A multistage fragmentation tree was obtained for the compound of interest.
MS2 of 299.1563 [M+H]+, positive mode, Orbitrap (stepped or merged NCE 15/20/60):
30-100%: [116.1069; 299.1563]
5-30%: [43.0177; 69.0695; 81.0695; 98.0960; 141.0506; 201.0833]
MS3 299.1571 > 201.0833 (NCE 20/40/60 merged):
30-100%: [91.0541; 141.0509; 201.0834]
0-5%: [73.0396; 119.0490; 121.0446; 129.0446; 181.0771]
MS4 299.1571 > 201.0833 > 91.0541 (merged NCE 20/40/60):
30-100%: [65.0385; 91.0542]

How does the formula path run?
C15H21F2N2O2+ -(C6H10O)-> C9H11F2N2O+ -(C2H4F2N2O)-> C7H7+
formula	C15H20F2N2O2
smiles	CC1(C)OCCC1NC(=O)NCc1ccc(C(F)F)cc1
